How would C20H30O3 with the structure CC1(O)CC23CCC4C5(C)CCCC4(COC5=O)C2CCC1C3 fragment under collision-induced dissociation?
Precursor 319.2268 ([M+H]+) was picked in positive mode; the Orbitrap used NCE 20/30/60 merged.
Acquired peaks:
301.2161 / 100 [C20H29O2+], 131.0851 / 57 [C10H11+], 227.1791 / 52 [C17H23+], 255.2104 / 49 [C19H27+], 105.0694 / 39 [C8H9+]
95.0851 / 24 [C7H11+], 273.2213 / 19 [C19H29O+], 319.2264 / 15 [C20H31O3+], 145.1007 / 14 [C11H13+], 81.0694 / 14 [C6H9+]
93.0694 / 12 [C7H9+], 283.2056 / 12 [C20H27O+], 91.0538 / 11 [C7H7+], 119.0850 / 10 [C9H11+], 273.1850 / 9 [C18H25O2+]
